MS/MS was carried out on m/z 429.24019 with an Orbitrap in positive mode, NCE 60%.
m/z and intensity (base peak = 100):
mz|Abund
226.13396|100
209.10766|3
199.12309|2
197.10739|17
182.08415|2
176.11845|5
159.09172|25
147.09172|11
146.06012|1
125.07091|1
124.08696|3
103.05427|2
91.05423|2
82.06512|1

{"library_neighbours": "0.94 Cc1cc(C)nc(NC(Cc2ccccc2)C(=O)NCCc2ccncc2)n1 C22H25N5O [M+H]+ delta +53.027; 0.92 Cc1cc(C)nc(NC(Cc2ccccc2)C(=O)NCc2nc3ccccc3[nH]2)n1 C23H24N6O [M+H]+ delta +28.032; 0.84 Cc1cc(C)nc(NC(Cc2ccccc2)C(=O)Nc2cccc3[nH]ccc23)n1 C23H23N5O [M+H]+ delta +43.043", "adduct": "[M+H]+", "formula": "C25H28N6O", "precursor_ion": "C25H29N6O+", "fragments": "226.13396 C14H16N3+; 197.10739 C13H13N2+; 176.11845 C10H14N3+; 159.09172 C10H11N2+; 147.09172 C9H11N2+", "rdbe": "15", "class": "Carboxylic acids and derivatives / Amino acids, peptides, and analogues", "smiles": "Cc1cc(C)nc(NC(Cc2ccccc2)C(=O)NCCc2nc3ccccc3n2C)n1"}
